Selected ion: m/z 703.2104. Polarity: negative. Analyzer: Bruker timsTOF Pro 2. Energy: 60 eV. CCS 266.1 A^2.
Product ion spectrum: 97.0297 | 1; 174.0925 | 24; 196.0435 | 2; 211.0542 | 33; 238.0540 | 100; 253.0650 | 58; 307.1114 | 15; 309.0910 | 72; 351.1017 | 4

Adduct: [2M-H]-
Neutral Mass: 352.1093
Formula: C16H20N2O5S
Groups: carboxylic acid; amide; sulfonamide; benzene ring
Smiles: CC(=O)N1CCCc2cc(S(=O)(=O)NC3CC(C(=O)O)C3)ccc21
